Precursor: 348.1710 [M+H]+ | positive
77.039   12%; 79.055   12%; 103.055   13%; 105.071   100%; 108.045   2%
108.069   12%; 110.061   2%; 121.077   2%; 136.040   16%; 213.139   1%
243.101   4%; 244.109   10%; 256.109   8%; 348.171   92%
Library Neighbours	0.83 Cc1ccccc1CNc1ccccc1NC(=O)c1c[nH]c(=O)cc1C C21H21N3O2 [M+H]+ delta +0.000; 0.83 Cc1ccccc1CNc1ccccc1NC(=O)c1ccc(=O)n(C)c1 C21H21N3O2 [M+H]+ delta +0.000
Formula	C21H21N3O2
Fragments	256.109 C14H14N3O2+, 244.109 C13H14N3O2+, 136.040 C7H6NO2+, 108.069 C6H8N2+, 105.071 C8H9+, 103.055 C8H7+, 79.055 C6H7+, 77.039 C6H5+
Diagnostic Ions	77.039 = phenyl
Groups	amide; aniline nitrogen; benzene ring; pyridine
Smiles	Cc1cc(=O)[nH]cc1C(=O)Nc1ccc(NCCc2ccccc2)cc1
Name	4-methyl-6-oxo-N-{4-[(2-phenylethyl)amino]phenyl}-1,6-dihydropyridine-3-carboxamide
Instrument	Bruker timsTOF Pro 2
Collision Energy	20/40/60 eV combined
Ccs	197.9
